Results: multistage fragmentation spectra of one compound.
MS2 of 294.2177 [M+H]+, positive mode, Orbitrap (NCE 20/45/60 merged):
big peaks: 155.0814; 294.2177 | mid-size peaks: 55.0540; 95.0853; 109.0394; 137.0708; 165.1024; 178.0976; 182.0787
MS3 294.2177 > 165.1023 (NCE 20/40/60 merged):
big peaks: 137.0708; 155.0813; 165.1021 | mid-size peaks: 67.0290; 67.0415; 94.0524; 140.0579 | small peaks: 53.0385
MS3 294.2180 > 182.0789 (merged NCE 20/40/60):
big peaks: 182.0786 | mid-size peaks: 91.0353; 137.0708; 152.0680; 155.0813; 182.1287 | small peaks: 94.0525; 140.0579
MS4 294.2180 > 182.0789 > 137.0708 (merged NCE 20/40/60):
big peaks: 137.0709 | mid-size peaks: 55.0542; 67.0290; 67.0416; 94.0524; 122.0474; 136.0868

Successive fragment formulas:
C16H28N3O2+ -(C7H15NO)-> C9H13N2O+
FORMULA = C16H27N3O2
SMILES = CCn1nc(C(C)C)cc1C(=O)NC1CCOC(C)(C)C1
